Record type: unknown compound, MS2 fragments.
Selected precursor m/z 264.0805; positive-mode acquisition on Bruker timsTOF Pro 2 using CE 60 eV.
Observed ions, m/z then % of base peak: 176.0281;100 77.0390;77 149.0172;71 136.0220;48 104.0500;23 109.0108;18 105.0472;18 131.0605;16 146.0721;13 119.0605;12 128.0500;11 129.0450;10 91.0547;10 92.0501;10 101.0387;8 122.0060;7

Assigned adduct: [M+H]+. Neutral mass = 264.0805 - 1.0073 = 263.0732 Da.
Formula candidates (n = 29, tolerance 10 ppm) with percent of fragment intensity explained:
C12H13N3O2S +1.4 ppm, 96%
C11H15ClFNO3 +2.9 ppm, 63%
C10H15FNO4P +3.6 ppm, 68%
C5H16ClFN5O2P +6.9 ppm, 60%
C12H10FN3O3 +9.9 ppm, 64%
Formula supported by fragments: C12H13N3O2S, +1.4 ppm, RDBE 8.
Identify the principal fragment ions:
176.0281 C8H6N3S+, loss of C4H8O2
146.0721 C8H8N3+, loss of C4H6O2S
129.0450 C8H5N2+, loss of C4H9NO2S
77.0390 C6H5+, loss of C6H9N3O2S; phenyl
Rough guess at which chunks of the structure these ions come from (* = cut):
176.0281 *Sc1ncn(-c2ccccc2)n1
146.0721 *c1ncn(-c2ccccc2)n1
77.0390 *c1ccccc1
These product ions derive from CCOC(=O)CSc1ncn(-c2ccccc2)n1, molecular formula C12H13N3O2S.
